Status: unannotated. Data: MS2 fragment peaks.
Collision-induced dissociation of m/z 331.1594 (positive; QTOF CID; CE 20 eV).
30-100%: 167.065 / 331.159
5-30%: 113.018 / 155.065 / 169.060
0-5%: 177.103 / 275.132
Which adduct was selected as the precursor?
[M+H]+
Uncharged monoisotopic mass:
330.1514
Parent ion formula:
C17H23N4OS+
Composition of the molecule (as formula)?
C17H22N4OS
How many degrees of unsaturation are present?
9
What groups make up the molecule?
amide, aniline nitrogen, benzene ring, piperidine, thiazole
Structure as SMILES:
CCC(=O)Nc1cccc(NC2CCN(c3nccs3)CC2)c1
